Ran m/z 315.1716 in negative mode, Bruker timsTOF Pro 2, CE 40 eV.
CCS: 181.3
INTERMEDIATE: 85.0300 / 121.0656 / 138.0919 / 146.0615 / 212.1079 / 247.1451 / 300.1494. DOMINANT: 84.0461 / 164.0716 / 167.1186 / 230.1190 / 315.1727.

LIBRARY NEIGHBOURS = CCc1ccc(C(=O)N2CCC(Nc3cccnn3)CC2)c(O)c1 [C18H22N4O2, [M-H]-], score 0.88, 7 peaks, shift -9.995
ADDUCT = [M-H]-
FORMULA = C18H24N2O3
FRAGMENTS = 230.1190 C14H16NO2-; 167.1186 C9H15N2O-; 84.0461 C4H6NO-
SMILES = CCc1ccc(O)c(C(=O)N2CCC(NC(=O)C3CC3)CC2)c1
NAME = N-[1-(5-ethyl-2-hydroxybenzoyl)piperidin-4-yl]cyclopropanecarboxamide
